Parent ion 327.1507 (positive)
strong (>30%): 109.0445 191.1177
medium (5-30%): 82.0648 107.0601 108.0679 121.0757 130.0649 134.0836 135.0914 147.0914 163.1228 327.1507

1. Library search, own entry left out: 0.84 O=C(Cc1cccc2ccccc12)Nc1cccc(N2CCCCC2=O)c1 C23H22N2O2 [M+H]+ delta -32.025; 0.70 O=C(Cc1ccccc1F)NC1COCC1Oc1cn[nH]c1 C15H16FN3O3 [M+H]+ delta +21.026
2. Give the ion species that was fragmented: [M+H]+
3. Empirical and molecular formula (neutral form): C19H19FN2O2
4. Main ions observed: 191.1177 C11H15N2O+, 147.0914 C9H11N2+, 134.0836 C8H10N2+, 130.0649 C9H8N+, 121.0757 C7H9N2+, 109.0445 C7H6F+, 107.0601 C6H7N2+, 82.0648 C5H8N+
5. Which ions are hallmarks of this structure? 109.0445 = fluorobenzyl
6. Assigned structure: O=C(Cc1ccc(F)cc1)Nc1ccc(N2CCCCC2=O)cc1
7. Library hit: 2-(4-fluorophenyl)-N-[4-(2-oxopiperidin-1-yl)phenyl]acetamide
8. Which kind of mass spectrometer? Orbitrap ID-X
9. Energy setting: NCE 60
